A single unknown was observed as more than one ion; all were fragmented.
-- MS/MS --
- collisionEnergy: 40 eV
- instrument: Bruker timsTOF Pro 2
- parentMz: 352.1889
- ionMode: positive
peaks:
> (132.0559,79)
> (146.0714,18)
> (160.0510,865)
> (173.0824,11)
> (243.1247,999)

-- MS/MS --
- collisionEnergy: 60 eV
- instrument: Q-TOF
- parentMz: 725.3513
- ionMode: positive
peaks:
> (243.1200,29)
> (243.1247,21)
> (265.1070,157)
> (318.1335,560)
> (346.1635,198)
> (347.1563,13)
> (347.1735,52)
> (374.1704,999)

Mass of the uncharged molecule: 351.1816 from 352.1889 as [M+H]+; 351.1810 from 725.3513 as [2M+Na]+.
Formula: C18H21N7O
Fragments: from the [M+H]+ precursor, 243.1247 C13H15N4O+, 160.0510 C8H6N3O+, 132.0559 C7H6N3+
Smiles: C1CC(Cn2cc(C3CC3)nn2)N(C(=O)c2cnc3c(c2)ncn3C)C1
